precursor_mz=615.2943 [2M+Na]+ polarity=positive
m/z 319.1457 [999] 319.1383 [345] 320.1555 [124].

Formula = C15H21FN2O3
Instrument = Bruker timsTOF Pro 2
Collision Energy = 20 eV
Ccs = 239.0
